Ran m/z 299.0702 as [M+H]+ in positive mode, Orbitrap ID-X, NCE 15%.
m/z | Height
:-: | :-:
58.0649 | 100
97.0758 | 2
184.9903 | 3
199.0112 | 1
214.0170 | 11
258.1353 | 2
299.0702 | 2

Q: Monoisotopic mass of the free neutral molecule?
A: 298.0623
Q: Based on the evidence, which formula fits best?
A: C12H14N2O5S
Q: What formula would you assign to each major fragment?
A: 214.0170 C8H8NO4S+, 58.0649 C3H8N+
Q: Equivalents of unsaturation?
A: 7
Q: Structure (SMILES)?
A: O=C(CNS(=O)(=O)c1ccc(C(=O)O)cc1)NC1CC1
